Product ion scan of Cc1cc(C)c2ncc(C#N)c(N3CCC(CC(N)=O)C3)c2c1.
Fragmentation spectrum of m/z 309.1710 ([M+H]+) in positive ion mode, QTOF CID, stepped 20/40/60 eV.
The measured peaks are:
**weak, <5%** 196.0893 [C12H10N3+], 223.1220 [C15H15N2+], 233.1030, 247.1228 [C17H15N2+], 250.1346 [C16H16N3+]
**medium, 5-30%** 183.0839, 194.0725 [C12H8N3+], 195.0802, 198.1035 [C12H12N3+], 199.0968, 210.1037 [C13H12N3+], 248.1205 [C16H14N3+], 292.1452 [C18H18N3O+]
**strong, >30%** 309.1725 [C18H21N4O+]
CCS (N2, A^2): 175.2
